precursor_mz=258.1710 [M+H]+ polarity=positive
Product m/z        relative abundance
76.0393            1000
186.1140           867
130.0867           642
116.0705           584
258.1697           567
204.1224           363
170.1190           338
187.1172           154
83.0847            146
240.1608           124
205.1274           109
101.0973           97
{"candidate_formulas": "C13H23NO4 (+3.9 ppm), C11H20FN5O (-5.7 ppm), C14H24FNS (+9.2 ppm); 5 CHNOPSFCl formulas within 10 ppm", "formula": "C13H23NO4", "fragments": "186.1140 C9H16NO3+, 170.1190 C9H16NO2+, 130.0867 C6H12NO2+, 116.0705 C5H10NO2+, 76.0393 C2H6NO2+", "groups": "carboxylic acid, amide", "smiles": "C1(COCC(=O)NC(C)(C)C(C)(C)C(=O)O)CC1", "instrument": "Bruker timsTOF Pro 2", "collision_energy": "20 eV", "ccs": "158.8"}
